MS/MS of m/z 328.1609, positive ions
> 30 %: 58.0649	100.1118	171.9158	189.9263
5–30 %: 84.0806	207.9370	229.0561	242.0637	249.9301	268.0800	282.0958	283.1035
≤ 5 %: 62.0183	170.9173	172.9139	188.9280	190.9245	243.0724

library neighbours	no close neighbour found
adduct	[M]+
formula	C19H24N2OS
precursor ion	C19H24N2OS+
fragments	282.0958 C17H16NOS+, 229.0561 C13H11NOS+, 100.1118 C6H14N+, 84.0806 C5H10N+, 58.0649 C3H8N+
name	Levomepromazine
smiles	COc1ccc2c(c1)N(CC(C)CN(C)C)c1ccccc1S2
instrument	Orbitrap ID-X
collision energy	NCE 30%
